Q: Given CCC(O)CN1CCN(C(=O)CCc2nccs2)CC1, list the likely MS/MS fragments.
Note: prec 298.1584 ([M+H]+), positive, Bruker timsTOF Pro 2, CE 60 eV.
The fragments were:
{112.0220 | 100% / 98.0060 | 62% / 140.0171 | 23% / 86.0062 | 3%}
